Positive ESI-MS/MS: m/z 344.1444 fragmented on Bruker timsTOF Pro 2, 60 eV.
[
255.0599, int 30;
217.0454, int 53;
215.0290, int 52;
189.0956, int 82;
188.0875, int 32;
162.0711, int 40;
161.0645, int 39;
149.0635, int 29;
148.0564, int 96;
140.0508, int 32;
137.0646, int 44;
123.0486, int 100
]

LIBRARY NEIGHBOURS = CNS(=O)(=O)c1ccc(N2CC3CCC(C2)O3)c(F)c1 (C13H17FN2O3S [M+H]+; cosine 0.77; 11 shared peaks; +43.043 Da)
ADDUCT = [M+H]+
FORMULA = C15H22FN3O3S
PRECURSOR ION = C15H23FN3O3S+
FRAGMENTS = 217.0454 C8H10FN2O2S+; 215.0290 C8H8FN2O2S+; 148.0564 C9H7FN+
SMILES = CNS(=O)(=O)c1ccc(N2CCCC(CC(N)=O)CC2)c(F)c1
